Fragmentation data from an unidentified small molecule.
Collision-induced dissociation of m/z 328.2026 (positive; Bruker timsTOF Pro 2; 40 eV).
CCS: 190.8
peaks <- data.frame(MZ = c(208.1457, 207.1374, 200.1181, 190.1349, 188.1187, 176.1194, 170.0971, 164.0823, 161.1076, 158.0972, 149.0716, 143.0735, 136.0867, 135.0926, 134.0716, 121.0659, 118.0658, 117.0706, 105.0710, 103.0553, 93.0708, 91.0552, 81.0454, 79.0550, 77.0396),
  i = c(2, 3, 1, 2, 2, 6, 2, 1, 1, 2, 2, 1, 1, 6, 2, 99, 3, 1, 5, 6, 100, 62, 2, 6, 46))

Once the [M+H]+ adduct is accounted for, M = 328.2026 - 1.0073 = 327.1953 Da.
10 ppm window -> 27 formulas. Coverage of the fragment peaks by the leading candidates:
C16H26FN3O3 -1.5 ppm, 98%
C19H25N3O2 +2.0 ppm, 100%
C14H26ClN7 +4.6 ppm, 98%
C12H22FN9O +6.7 ppm, 99%
Candidates C19H25N3O2 and C12H22FN9O share identical fragment coverage; final call C19H25N3O2 (+2.0 ppm, RDBE 9).
How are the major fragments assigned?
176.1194 C10H14N3+, loss of C9H12O2
135.0926 C8H11N2+, loss of C11H15NO2
121.0659 C8H9O+, loss of C11H17N3O
103.0553 C8H7+, loss of C11H19N3O2
93.0708 C7H9+, loss of C12H17N3O2
91.0552 C7H7+, loss of C12H19N3O2; benzyl/tropylium
77.0396 C6H5+, loss of C13H21N3O2; phenyl
Substructures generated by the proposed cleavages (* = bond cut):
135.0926 *C(*)c1cnn(CC2CC2)c1
121.0659 *Cc1ccc(CO)cc1
103.0553 *Cc1ccc(C*)cc1
77.0396 *c1ccc(*)cc1
Match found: C19H25N3O2 / OCc1ccc(CNC2CCOC2c2cnn(CC3CC3)c2)cc1
